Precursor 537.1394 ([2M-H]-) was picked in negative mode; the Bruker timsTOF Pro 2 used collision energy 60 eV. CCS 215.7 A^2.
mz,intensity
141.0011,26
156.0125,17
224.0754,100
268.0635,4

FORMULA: C12H15NO4S
SMILES: C1(C(=O)O)CCCN(S(=O)(=O)c2ccccc2)C1
